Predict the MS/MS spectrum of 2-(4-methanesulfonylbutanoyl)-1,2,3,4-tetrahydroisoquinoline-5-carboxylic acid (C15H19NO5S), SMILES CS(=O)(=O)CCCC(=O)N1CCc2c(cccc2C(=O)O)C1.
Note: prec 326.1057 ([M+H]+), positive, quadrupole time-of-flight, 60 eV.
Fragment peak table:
mz 115.0546 abund 999
mz 117.0706 abund 578
mz 91.0540 abund 342
mz 142.0657 abund 191
mz 121.0320 abund 112
mz 143.0495 abund 104
mz 140.0495 abund 82
mz 105.0702 abund 79
mz 160.0764 abund 64
mz 103.0543 abund 61
mz 116.0503 abund 55
mz 149.0607 abund 48
mz 158.0606 abund 35
mz 161.0594 abund 34
mz 131.0500 abund 33
mz 246.1151 abund 31
mz 179.0915 abund 30
mz 98.0604 abund 29
mz 79.0547 abund 28
mz 178.0845 abund 26
CCS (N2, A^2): 174.5
